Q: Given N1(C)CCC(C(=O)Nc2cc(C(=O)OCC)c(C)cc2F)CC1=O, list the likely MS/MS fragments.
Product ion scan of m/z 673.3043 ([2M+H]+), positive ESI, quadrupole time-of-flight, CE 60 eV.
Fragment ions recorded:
84.081 = 3 <C5H10N+>, 112.076 = 21 <C6H10NO+>, 122.061 = 6 <C7H8NO+>, 140.071 = 89 <C7H10NO2+>, 271.108 = 100, 306.114 = 4 <C16H17FNO4+>
CCS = 242.8
